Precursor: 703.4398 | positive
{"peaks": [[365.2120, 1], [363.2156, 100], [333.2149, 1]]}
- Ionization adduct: [2M+Na]+
- Mass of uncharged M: 340.2263
- Neutral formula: C20H28N4O
- What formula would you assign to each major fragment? 363.2156 C20H28N4NaO+
- Instrument: Bruker timsTOF Pro 2
- CE: 60 eV
- Collision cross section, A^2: 263.9
